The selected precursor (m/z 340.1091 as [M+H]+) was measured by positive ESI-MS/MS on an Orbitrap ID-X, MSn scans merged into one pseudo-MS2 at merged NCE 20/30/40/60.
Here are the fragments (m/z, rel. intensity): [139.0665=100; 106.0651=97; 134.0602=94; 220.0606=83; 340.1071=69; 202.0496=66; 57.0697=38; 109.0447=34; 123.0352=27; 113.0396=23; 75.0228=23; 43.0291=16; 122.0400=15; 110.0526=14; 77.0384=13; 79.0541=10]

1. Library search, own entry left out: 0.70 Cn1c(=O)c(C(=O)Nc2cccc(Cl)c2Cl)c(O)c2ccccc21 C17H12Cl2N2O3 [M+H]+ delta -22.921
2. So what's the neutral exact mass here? 339.1019
3. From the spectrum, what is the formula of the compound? C18H14FN3O3
4. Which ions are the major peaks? 202.0496 C11H8NO3+; 139.0665 C7H8FN2+; 134.0602 C8H8NO+; 109.0447 C7H6F+; 106.0651 C7H8N+
5. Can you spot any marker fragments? 109.0447 = fluorobenzyl, 77.0384 = phenyl
6. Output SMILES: Cn1c(=O)c(C(=O)NN=Cc2cccc(F)c2)c(O)c2ccccc21
